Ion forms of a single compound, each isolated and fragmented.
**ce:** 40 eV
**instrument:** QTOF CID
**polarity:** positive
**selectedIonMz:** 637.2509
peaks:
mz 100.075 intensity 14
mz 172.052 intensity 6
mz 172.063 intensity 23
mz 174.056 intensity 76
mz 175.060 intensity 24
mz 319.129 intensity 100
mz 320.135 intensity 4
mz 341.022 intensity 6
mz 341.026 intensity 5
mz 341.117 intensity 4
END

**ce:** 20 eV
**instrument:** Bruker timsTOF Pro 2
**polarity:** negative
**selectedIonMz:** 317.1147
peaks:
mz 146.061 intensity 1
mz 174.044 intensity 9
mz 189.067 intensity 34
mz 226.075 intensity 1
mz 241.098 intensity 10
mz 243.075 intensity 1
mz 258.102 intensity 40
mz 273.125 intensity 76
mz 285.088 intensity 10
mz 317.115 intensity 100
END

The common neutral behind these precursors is 318.1218 from 637.2509 as [2M+H]+, 318.1220 from 317.1147 as [M-H]-.
Elemental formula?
C16H18N2O5
Major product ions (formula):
from the [2M+H]+ precursor, 319.129 C16H19N2O5+; 174.056 C10H8NO2+; 172.063 C10H8N2O+; 100.075 C5H10NO+
Structure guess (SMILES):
C1CN(C(=O)c2cc3cc(OC)ccc3[nH]2)CC1(OC)C(=O)O
